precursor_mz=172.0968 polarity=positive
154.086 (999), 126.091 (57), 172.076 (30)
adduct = [M+H]+
candidate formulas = C8H13NO3 (-0.1 ppm)
formula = C8H13NO3
fragments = 154.086 C8H12NO2+, 126.091 C7H12NO+
instrument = Orbitrap ID-X
collision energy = 20% (normalized)
